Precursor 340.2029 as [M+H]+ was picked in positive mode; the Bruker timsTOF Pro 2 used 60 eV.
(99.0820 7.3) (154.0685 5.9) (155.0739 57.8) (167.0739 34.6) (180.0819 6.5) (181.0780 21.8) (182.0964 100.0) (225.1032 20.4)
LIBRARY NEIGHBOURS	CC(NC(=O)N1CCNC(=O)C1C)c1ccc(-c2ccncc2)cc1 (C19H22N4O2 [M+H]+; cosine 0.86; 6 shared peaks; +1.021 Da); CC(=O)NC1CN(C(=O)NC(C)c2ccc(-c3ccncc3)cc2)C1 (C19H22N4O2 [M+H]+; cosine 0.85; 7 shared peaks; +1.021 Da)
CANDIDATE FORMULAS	C20H25N3O2 (+2.8 ppm), C10H23F2N9O2 (+4.0 ppm), C12H30ClN7S (-4.6 ppm), C15H31FNO4P (-5.5 ppm), C15H25F4N3O (+6.6 ppm); 29 CHNOPSFCl formulas within 10 ppm
FORMULA	C20H25N3O2
FRAGMENTS	182.0964 C13H12N+; 167.0739 C12H9N+; 155.0739 C11H9N+
GROUPS	urea, benzene ring, pyridine
SMILES	c1ccncc1-c1ccc(C(C)NC(=O)NC(C)C2CCCO2)cc1
